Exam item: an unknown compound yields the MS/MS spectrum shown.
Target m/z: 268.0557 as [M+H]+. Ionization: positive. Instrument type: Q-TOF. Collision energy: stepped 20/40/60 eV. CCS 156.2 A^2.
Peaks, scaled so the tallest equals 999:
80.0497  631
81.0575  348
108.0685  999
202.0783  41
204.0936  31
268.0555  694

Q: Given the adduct [M+H]+, what is the neutral mass? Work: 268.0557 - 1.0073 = 267.0484 Da.
33 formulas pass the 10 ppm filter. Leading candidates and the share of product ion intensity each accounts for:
C12H14NO2PS +0.5 ppm, 100%
C8H11F2N3O3S -1.9 ppm, 100%
C11H10FN3O2S +2.4 ppm, 100%
C9H15FNO3PS -3.8 ppm, 100%
Tie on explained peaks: C11H10FN3O2S vs C12H14NO2PS. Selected C11H10FN3O2S at +2.4 ppm, RDBE 8.
Diagnostic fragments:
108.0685 C6H8N2+, loss of C5H3FNO2S
80.0497 C5H6N+, loss of C6H5FN2O2S
Fragmentation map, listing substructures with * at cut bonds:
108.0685 *Nc1cc(C)ccn1
So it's Fc1cncc(S(=O)(=O)Nc2cc(C)ccn2)c1, which fits C11H10FN3O2S.
